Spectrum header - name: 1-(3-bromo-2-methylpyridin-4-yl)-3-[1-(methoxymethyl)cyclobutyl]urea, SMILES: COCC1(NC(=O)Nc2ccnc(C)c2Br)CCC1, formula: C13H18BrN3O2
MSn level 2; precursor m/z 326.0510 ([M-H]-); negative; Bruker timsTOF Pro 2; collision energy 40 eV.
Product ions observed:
# strong (over 30%)
78.9193 [Br-], 105.0460 [C6H5N2-], 184.9716 [C6H6BrN2-]
